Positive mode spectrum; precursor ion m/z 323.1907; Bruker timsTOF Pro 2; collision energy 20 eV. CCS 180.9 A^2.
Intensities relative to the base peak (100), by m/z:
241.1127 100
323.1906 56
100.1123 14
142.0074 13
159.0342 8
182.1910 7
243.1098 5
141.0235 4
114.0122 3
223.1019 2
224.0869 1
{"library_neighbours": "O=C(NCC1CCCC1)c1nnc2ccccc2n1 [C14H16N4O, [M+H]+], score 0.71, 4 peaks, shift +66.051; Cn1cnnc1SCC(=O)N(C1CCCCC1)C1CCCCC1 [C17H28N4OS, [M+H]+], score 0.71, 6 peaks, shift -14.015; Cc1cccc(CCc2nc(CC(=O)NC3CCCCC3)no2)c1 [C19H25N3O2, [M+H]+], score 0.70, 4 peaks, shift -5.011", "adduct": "[M+H]+", "candidate_formulas": "C16H26N4OS (+2.1 ppm), C11H21F3N8 (-2.2 ppm), C12H26N4O6 (-5.6 ppm); 23 CHNOPSFCl formulas within 10 ppm", "formula": "C16H26N4OS", "smiles": "O=C(CSc1nnc[nH]1)N(C1CCCCC1)C1CCCCC1"}
